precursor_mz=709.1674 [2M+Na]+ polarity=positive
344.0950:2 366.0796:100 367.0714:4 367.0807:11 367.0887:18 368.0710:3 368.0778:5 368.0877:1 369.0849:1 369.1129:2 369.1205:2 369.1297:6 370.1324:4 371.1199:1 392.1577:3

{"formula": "C16H14FN5OS", "fragments": "366.0796 C16H14FN5NaOS+", "rdbe": "12", "instrument": "Bruker timsTOF Pro 2", "collision_energy": "20 eV", "ccs": "258.7"}
